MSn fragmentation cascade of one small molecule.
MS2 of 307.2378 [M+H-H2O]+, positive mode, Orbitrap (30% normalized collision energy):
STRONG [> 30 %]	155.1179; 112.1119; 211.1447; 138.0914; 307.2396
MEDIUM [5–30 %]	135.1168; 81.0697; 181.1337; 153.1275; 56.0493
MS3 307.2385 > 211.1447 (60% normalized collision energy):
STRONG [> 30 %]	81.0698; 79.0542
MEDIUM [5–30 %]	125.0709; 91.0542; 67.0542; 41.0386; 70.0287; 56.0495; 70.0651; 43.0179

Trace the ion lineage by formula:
C18H31N2O2+ -(C7H12)-> C11H19N2O2+
Q: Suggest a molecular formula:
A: C18H32N2O3
Q: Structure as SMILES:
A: CN(CC1(O)CCCC1)C(=O)NC1CCOC2(CCCCC2)C1
